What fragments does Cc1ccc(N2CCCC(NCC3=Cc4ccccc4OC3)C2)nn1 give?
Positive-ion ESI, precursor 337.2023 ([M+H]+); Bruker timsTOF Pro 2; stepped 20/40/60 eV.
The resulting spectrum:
{91.055, 7}
{115.055, 20}
{117.071, 16}
{127.055, 3}
{145.065, 100}
{176.119, 2}
{337.204, 10}
Collision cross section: 175.7
